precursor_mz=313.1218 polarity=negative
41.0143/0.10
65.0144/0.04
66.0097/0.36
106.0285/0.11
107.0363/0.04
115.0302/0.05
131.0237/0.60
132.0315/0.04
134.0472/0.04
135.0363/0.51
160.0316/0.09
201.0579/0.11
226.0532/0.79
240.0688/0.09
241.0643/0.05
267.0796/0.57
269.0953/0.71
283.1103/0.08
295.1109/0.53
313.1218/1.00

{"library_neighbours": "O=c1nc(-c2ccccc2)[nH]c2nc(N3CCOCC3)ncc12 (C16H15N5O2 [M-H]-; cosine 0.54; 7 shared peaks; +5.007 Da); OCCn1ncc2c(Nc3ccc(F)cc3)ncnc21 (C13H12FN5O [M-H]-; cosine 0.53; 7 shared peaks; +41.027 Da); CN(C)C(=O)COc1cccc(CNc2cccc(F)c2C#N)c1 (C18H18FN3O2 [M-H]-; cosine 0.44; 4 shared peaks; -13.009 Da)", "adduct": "[M-H]-", "formula": "C15H15FN6O", "precursor_ion": "C15H14FN6O-", "diagnostic_ions": "134.0472 = deprotonated adenine", "groups": "aniline nitrogen, benzene ring, morpholine, imidazole, pyrimidine, aryl fluoride", "smiles": "Fc1ccc(Nc2nc(N3CCOCC3)c3[nH]cnc3n2)cc1", "instrument": "Orbitrap ID-X, MSn scans merged into one pseudo-MS2", "collision_energy": "merged NCE 20/40/60"}
